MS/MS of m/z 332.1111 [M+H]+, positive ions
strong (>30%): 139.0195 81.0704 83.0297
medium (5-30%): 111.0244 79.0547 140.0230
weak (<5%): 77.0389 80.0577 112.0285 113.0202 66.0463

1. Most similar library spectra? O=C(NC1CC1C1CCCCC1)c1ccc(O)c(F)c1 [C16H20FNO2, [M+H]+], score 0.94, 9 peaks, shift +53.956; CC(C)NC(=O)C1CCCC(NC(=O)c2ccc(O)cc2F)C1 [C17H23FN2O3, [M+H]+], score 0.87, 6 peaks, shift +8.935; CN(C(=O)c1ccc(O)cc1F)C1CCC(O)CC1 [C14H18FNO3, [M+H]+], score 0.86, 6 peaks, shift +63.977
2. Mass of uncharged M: 331.1031
3. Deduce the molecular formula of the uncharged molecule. C15H16F3NO4
4. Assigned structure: O=C(NC1CCC(C(=O)O)CC1)c1ccc(F)cc1OC(F)F
5. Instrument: Bruker timsTOF Pro 2
6. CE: 60 eV
7. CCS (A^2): 174.5
